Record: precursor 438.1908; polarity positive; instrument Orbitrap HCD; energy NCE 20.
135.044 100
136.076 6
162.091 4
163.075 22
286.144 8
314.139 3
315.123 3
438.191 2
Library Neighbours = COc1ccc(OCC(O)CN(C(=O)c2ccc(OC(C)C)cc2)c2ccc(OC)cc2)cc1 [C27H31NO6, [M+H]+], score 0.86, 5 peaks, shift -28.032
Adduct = [M+H]+
Neutral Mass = 437.1838
Candidate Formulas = C25H27NO6 (-0.7 ppm), C20H36ClNO3S2 (+2.3 ppm), C26H31NOS2 (-2.7 ppm), C12H32ClN7O6S (+2.7 ppm); 76 CHNOPSFCl formulas within 5 ppm
Formula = C25H27NO6
Fragments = 315.123 C18H19O5+; 314.139 C18H20NO4+; 286.144 C17H20NO3+; 163.075 C10H11O2+; 162.091 C10H12NO+; 136.076 C8H10NO+; 135.044 C8H7O2+
Diagnostic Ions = 135.044 = methylenedioxybenzyl or methoxybenzoyl
Groups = amide; alcohol; methoxy; benzene ring
Smiles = c1(OC)ccc(C(=O)N(CC(O)COc2ccc(OC)cc2)c2ccc(OC)cc2)cc1
